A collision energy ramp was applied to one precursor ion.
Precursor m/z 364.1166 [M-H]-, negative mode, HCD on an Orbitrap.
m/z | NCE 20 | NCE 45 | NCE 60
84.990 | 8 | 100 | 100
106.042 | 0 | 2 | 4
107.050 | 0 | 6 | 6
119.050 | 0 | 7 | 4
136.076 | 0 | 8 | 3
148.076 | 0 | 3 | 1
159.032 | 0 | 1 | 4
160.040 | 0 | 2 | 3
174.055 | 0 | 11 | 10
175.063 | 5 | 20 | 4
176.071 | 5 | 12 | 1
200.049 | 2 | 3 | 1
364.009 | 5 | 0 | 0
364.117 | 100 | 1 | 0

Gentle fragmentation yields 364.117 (C19H17F3NO3-) as the main ion, while stronger fragmentation makes 84.990 (CF3O-) the main ion.
1. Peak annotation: 176.071 C10H10NO2-, 175.063 C10H9NO2-, 174.055 C10H8NO2-, 84.990 CF3O-
2. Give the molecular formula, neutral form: C19H18F3NO3
3. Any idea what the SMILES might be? C1C(C(=O)N(C)Cc2cccc(O)c2)C1c1ccccc1OC(F)(F)F
